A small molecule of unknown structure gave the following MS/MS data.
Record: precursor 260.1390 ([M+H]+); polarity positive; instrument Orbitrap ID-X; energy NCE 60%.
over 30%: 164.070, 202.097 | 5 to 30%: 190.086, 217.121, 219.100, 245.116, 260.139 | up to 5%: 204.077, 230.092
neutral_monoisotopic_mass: 259.1321
Empirical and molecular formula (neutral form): C14H17N3O2
RDB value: 8
Present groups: methoxy; benzene ring
Proposed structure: COc1cc(OC)cc(-c2nnc3n2CCCC3)c1
